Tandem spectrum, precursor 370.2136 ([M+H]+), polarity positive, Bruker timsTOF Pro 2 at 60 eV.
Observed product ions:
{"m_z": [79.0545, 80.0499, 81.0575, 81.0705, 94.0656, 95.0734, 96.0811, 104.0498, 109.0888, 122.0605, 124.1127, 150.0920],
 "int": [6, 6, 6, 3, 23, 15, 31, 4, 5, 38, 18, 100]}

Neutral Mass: 369.2052
Precursor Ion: C21H28N3O3+
Fragments: 150.0920 C9H12NO+; 124.1127 C8H14N+; 122.0605 C7H8NO+; 96.0811 C6H10N+; 95.0734 C6H9N+; 94.0656 C6H8N+; 81.0575 C5H7N+; 80.0499 C5H6N+
Formula: C21H27N3O3
Rdbe: 10
Groups: amide; benzene ring; morpholine
Smiles: Cc1cc(C(=O)Nc2cccc(C(=O)N3CCOCC3)c2C)c(C)n1CC
